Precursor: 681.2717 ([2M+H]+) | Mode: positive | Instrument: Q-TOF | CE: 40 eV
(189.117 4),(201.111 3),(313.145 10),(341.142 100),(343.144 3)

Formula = C18H17FN4O2
Fragments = 313.145 C17H18FN4O+
Smiles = CCn1cnnc1-c1ccccc1NC(=O)COc1ccccc1F
